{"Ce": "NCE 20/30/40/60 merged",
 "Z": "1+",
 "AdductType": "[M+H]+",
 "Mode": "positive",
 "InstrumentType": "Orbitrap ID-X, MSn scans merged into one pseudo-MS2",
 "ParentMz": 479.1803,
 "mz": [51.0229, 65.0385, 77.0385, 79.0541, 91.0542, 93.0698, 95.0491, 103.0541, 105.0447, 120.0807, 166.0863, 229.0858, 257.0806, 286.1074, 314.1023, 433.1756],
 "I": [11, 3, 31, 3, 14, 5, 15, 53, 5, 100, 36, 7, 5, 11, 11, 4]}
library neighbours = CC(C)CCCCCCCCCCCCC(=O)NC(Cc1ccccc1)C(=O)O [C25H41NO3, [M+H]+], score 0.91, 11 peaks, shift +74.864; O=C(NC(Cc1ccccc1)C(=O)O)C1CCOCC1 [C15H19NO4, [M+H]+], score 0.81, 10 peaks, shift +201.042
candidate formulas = C13H28ClF5N6O5 (+0.1 ppm), C22H30F4N2OS2 (-1.1 ppm), C26H26N2O7 (-2.0 ppm); 161 CHNOPSFCl formulas within 5 ppm
formula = C26H26N2O7
fragments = 314.1023 C17H16NO5+, 286.1074 C16H16NO4+, 229.0858 C14H13O3+, 166.0863 C9H12NO2+, 120.0807 C8H10N+, 103.0541 C8H7+, 91.0542 C7H7+, 77.0385 C6H5+
diagnostic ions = 120.0807 = phenylalanine immonium, 91.0542 = benzyl/tropylium, 77.0385 = phenyl
name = EiM07-17378
smiles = c1cccc(CC(NC(=O)CNC(=O)COc2ccc3c4c(c(=O)oc3c2)CCCC4)C(=O)O)c1
